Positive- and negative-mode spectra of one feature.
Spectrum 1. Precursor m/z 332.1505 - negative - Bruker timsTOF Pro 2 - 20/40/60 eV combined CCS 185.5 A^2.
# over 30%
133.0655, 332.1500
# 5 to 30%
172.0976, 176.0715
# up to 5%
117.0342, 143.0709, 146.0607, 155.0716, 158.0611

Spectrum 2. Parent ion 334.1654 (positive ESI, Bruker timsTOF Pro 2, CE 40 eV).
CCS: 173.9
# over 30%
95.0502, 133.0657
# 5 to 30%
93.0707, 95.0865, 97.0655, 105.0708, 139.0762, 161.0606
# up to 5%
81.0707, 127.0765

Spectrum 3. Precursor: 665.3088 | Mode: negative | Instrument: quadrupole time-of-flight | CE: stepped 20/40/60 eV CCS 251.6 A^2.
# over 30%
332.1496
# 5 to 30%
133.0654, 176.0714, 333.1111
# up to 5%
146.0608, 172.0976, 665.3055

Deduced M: 333.1578 from 332.1505 as [M-H]-, 333.1581 from 334.1654 as [M+H]+, 333.1580 from 665.3088 as [2M-H]-.
{"formula": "C18H23NO5", "fragments": "from the [M+H]+ precursor, 139.0762 C8H11O2+, 133.0657 C9H9O+, 105.0708 C8H9+, 97.0655 C6H9O+, 95.0502 C6H7O+", "smiles": "O=C(NCC(C(=O)O)C1CCOCC1)C1COc2ccccc2C1"}
